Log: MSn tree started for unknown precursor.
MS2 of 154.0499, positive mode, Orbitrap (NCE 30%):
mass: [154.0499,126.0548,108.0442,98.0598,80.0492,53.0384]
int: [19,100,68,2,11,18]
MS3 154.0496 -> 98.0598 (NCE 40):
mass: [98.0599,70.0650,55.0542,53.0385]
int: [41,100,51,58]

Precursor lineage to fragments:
C7H8NO3+ -(C2O2)-> C5H8NO+
ADDUCT: [M+H]+
FORMULA: C7H7NO3
SMILES: Cc1cc(C(=O)O)[nH]c(=O)c1
